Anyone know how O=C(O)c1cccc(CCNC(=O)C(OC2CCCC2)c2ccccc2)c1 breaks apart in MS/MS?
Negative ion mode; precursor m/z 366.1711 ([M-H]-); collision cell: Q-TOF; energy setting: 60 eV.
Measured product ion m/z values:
**intense (over 30%)** 132.0453 [C8H6NO-] 91.0552 [C7H7-]
**moderate (5 to 30%)** 131.0364 146.0600 [C9H8NO-] 77.0404 [C6H5-] 165.0708 105.0351 [C7H5O-] 117.0347 [C8H5O-]
Collision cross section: 192.2
